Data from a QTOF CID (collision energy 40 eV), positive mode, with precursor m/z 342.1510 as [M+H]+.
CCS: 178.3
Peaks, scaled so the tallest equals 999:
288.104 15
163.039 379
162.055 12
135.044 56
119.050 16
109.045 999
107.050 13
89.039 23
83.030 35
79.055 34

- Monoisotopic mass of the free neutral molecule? 341.1427
- Candidate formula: C20H20FNO3
- Major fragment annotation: 163.039 C9H7O3+, 135.044 C8H7O2+, 109.045 C7H6F+
- What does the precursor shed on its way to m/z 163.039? C11H14FN
- Marker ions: 109.045 = fluorobenzyl
- Connectivity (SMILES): O=C(O)Cc1cccc(C(=O)N(Cc2ccccc2F)C2CCC2)c1
